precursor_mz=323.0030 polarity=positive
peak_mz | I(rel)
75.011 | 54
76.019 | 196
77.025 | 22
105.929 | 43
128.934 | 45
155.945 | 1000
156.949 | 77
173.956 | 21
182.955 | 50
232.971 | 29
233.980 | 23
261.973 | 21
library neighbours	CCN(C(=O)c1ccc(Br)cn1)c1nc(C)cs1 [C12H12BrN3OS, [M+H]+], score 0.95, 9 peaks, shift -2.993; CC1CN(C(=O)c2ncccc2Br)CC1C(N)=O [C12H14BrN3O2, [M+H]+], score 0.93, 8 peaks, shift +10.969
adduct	[M+H]+
formula	C13H11BrN2O3
name	3-bromo-N-(2-hydroxy-5-methoxyphenyl)pyridine-2-carboxamide
smiles	COc1ccc(O)c(NC(=O)c2ncccc2Br)c1
instrument	Bruker timsTOF Pro 2
collision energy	60 eV
ccs	160.0
